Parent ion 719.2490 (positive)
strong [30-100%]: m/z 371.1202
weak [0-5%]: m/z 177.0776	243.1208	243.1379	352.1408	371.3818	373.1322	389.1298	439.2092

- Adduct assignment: [2M+Na]+
- Determine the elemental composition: C18H21FN2O2S
- SMILES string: O=S(=O)(NC1CCCC1)c1ccc(NCc2ccc(F)cc2)cc1
- Instrument: Bruker timsTOF Pro 2
- CE: 60 eV
- Collision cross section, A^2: 283.1
